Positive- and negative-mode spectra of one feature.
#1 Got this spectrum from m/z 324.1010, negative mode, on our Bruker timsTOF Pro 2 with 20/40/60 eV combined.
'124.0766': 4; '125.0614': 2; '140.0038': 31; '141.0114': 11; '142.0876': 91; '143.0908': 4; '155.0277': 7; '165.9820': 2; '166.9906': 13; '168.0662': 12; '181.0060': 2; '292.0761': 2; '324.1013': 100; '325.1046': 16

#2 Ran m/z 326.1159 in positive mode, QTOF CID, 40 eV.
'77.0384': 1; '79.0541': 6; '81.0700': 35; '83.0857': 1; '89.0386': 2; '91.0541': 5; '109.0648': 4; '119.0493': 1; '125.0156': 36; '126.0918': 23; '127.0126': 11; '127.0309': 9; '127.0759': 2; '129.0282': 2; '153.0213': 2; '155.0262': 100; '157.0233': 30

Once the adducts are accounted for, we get 325.1083 from 324.1010 as [M-H]-; 325.1086 from 326.1159 as [M+H]+.
{"formula": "C16H20ClNO4", "fragments": "from the [M-H]- precursor, 168.0662 C8H10NO3-; 166.9906 C8H4ClO2-; 142.0876 C7H12NO2-; 141.0114 C7H6ClO-; 140.0038 C7H5ClO-", "smiles": "COc1ccc(Cl)cc1CC(=O)NC1CCC(C(=O)O)CC1"}
